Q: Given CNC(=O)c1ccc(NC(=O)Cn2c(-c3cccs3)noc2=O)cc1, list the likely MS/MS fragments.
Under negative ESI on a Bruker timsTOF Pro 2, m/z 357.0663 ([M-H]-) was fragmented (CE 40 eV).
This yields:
> 30 %: 149.072,166.992. 5–30 %: 92.051,107.991,118.030,232.073. ≤ 5 %: 121.994,175.050.
CCS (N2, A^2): 185.1
